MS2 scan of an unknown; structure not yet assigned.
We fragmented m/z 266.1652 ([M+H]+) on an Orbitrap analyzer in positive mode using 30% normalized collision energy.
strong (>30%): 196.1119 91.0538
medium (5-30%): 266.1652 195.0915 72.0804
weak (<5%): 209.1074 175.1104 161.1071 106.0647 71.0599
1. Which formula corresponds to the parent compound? C17H19N3
2. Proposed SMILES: c1ccc(CN(CC2=NCCN2)c2ccccc2)cc1
3. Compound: antazoline
